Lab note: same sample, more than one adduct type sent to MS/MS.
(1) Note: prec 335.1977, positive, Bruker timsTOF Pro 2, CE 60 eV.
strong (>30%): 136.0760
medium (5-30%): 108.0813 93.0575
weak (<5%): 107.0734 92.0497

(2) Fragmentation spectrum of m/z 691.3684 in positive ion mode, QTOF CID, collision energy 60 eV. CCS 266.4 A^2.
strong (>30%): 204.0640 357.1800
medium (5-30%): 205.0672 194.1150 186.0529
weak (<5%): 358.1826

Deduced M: 334.1904 from 335.1977 as [M+H]+; 334.1896 from 691.3684 as [2M+Na]+.
FORMULA	C18H26N2O4
FRAGMENTS	from the [2M+Na]+ precursor, 204.0640 C9H11NNaO3+; 194.1150 C9H17NNaO2+; 186.0529 C9H9NNaO2+
SMILES	Cc1cc(C)c(CC(=O)NC(C(=O)O)C2CCCCCC2)c(=O)[nH]1
